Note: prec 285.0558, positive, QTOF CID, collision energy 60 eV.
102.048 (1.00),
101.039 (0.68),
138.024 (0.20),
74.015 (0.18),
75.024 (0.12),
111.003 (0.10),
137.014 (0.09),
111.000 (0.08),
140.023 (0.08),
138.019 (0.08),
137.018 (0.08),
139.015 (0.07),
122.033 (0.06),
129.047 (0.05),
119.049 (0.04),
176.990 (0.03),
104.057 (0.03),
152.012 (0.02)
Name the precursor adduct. [M+H]+
Calculate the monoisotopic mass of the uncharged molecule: 284.0483
What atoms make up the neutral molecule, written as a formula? C13H14Cl2N2O
Which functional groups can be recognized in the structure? secondary amine; benzene ring; aryl chloride
Annotated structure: Cc1cc(CNC(C)c2ccc(Cl)cc2Cl)no1
Name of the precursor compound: [1-(2,4-dichlorophenyl)ethyl][(5-methyl-1,2-oxazol-3-yl)methyl]amine
